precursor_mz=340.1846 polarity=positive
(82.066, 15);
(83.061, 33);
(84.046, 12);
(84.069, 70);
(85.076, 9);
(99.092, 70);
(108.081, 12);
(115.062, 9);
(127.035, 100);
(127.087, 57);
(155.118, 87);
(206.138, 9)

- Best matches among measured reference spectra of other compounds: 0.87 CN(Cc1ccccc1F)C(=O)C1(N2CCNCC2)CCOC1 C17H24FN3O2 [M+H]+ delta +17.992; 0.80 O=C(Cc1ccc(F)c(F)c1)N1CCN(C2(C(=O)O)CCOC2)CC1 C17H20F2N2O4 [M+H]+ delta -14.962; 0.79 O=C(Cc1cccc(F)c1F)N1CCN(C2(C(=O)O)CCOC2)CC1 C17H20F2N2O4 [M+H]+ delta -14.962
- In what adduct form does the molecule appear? [M+H]+
- Which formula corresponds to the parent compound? C17H23F2N3O2
- 2D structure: CN(Cc1ccc(F)cc1F)C(=O)C1(N2CCNCC2)CCOC1
- Which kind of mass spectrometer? Bruker timsTOF Pro 2
- Collision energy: 60 eV
- Collision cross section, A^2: 175.3
